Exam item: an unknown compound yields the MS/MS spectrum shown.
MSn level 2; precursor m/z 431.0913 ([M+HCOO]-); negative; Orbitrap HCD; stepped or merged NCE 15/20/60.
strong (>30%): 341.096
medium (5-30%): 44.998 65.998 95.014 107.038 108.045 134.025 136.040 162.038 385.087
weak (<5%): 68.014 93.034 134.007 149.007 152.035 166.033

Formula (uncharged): C19H18N2O5S. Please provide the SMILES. CSc1ccccc1C(=O)NCC1CN(c2ccc3c(c2)OCO3)C(=O)O1.
